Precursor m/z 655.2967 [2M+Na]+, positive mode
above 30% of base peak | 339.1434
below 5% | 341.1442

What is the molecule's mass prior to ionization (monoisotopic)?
316.1535
So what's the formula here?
C16H20N4O3
Instrument:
Bruker timsTOF Pro 2
Collision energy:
40 eV
Collision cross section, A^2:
255.4
